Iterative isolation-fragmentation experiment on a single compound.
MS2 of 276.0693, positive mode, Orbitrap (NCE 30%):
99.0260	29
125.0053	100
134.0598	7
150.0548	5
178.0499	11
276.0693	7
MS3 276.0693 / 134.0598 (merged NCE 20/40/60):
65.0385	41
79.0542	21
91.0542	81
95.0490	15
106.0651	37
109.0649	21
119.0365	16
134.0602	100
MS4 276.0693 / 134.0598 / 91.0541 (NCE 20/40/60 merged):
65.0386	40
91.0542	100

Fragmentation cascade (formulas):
C14H14NO3S+, minus C6H6O2S gives C8H8NO+, minus CHNO gives C7H7+
Which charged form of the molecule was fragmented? [M+H]+
Elemental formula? C14H13NO3S
Predicted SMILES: Cc1cc(NC(=O)c2cscc2C)ccc1C(=O)O
